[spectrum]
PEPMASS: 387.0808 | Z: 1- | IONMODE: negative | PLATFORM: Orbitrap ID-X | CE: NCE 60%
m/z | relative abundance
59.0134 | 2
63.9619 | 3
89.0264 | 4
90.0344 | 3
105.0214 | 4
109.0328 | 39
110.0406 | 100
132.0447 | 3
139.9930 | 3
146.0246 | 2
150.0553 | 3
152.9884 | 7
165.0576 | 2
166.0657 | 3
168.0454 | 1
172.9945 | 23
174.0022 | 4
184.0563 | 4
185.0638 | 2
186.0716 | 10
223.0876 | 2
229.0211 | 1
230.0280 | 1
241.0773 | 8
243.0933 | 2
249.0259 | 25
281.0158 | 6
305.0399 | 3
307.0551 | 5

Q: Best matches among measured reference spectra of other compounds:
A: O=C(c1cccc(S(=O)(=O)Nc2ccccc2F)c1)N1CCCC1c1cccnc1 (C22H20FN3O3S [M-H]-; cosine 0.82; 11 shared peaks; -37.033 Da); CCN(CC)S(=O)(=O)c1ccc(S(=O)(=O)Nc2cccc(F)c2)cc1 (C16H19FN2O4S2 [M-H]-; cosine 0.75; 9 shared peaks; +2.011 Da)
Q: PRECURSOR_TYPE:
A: [M-H]-
Q: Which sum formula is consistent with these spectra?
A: C19H17FN2O4S
Q: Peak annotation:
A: 166.0657 C12H8N-; 152.9884 C6H3NO2S-; 110.0406 C6H5FN-; 105.0214 C6H3NO-; 89.0264 C6H3N-
Q: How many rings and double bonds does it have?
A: 12
Q: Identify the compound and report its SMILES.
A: CN(Cc1ccco1)C(=O)c1cccc(S(=O)(=O)Nc2ccccc2F)c1
